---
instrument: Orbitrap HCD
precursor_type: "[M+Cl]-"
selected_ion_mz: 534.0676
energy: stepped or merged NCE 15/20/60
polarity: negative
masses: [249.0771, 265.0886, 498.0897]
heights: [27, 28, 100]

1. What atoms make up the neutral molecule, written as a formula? C24H20Cl2FN5O2
2. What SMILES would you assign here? Cc1cnc(Nc2ccc(F)cc2Cl)nc1-c1c[nH]c(C(=O)NC(CO)c2cccc(Cl)c2)c1
3. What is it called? VX-11e
